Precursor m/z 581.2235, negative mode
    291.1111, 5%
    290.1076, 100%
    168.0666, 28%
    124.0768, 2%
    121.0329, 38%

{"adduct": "[2M-H]-", "neutral_mass": "291.1140", "formula": "C12H21NO5S", "smiles": "CC(C)CS(=O)(=O)CCC(=O)N1CCC(C(=O)O)C1", "name": "1-[3-(2-methylpropanesulfonyl)propanoyl]pyrrolidine-3-carboxylic acid", "instrument": "Bruker timsTOF Pro 2", "collision_energy": "20/40/60 eV combined", "ccs": "230.7"}
